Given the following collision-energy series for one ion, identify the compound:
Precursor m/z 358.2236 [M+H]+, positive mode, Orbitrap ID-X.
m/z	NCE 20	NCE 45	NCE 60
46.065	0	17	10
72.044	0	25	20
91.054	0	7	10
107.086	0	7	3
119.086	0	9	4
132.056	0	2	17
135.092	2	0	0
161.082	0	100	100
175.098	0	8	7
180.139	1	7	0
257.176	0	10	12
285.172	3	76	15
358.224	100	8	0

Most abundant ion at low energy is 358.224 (C19H28N5O2+); at high energy it is 161.082 (C8H9N4+).
FRAGMENTS	285.172 C16H21N4O+; 257.176 C15H21N4+; 161.082 C8H9N4+; 132.056 C7H6N3+; 91.054 C7H7+; 72.044 C3H6NO+; 46.065 C2H8N+
FORMULA	C19H27N5O2
SMILES	CCc1nc(C#N)cc(N2CCC(C3CCC(C(=O)N(C)C)O3)CC2)n1
